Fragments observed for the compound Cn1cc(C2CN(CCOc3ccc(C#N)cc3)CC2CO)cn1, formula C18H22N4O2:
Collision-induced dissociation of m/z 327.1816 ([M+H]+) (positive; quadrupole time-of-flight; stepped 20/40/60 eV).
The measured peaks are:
Large (> 30 %): 146.060 [C9H8NO+] 327.182 [C18H23N4O2+]
Medium (5–30 %): 116.049 [C8H6N+] 125.070 [C6H9N2O+] 127.086 139.087 [C7H11N2O+] 153.101 [C8H13N2O+] 175.087 [C10H11N2O+]
Ion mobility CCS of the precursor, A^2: 189.7
